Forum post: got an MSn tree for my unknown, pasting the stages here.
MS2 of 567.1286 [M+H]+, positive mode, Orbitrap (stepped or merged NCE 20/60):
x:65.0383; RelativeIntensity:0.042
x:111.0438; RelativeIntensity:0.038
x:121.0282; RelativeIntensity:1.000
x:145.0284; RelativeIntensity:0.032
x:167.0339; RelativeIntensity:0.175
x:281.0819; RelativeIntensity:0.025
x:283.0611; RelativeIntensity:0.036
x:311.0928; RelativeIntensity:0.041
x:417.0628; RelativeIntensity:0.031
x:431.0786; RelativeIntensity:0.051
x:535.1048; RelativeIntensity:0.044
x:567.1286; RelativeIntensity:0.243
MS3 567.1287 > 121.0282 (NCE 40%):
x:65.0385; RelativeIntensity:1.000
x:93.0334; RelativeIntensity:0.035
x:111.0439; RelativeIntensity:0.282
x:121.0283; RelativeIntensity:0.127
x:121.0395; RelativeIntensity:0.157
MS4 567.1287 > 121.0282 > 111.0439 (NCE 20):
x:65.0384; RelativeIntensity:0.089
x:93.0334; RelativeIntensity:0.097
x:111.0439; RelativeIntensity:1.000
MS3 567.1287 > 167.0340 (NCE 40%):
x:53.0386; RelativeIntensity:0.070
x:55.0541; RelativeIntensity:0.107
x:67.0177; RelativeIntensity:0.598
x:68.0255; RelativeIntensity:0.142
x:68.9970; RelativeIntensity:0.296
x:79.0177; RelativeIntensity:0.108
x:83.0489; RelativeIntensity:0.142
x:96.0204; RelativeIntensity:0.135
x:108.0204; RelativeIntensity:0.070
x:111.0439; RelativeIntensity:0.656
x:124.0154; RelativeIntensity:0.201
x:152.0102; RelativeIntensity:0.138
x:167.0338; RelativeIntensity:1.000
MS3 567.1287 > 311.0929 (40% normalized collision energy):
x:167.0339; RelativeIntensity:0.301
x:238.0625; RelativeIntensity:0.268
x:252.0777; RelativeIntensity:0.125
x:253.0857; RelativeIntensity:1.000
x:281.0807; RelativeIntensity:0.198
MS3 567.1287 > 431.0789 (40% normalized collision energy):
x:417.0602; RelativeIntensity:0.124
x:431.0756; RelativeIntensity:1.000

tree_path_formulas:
C32H23O10+ -(C8H8O2)-> C24H15O8+
What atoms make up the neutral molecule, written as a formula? C32H22O10. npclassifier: Shikimates and Phenylpropanoids / Flavonoids. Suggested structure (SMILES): COc1cc(O)c2c(=O)cc(-c3ccc(OC)c(-c4c(O)cc(O)c5c(=O)cc(-c6ccc(O)cc6)oc45)c3)oc2c1. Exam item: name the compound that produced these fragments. Ginkgetin.
